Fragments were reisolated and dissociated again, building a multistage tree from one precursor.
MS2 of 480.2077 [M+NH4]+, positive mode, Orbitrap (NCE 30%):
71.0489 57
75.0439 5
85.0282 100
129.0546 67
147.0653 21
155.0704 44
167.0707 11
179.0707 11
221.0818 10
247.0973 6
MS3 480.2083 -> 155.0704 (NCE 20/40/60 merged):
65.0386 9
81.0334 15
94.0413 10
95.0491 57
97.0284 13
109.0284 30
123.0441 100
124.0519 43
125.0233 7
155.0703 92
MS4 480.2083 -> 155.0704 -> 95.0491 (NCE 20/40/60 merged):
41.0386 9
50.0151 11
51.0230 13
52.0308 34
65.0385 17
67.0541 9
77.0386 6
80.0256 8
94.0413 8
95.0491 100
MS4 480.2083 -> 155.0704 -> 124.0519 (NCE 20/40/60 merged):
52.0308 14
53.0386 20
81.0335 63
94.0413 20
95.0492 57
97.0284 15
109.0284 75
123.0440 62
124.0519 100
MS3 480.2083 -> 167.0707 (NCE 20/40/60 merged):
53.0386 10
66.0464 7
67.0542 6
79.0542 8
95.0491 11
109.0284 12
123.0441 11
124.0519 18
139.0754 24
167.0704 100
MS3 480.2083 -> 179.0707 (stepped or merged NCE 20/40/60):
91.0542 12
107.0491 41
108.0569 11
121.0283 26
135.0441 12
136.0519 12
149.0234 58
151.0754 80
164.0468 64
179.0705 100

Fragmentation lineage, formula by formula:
C20H34NO12+ -(C12H23NO9)-> C8H11O3+ -(C2H4O2)-> C6H7O+
C20H34NO12+ -(C12H23NO9)-> C8H11O3+ -(CH3O)-> C7H8O2+
C20H34NO12+ -(C11H23NO9)-> C9H11O3+
C20H34NO12+ -(C10H23NO9)-> C10H11O3+
Q: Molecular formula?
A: C20H30O12
Q: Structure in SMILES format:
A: COc1ccc(OC2OC(COC3OC(C)C(O)C(O)C3O)C(O)C(O)C2O)cc1OC
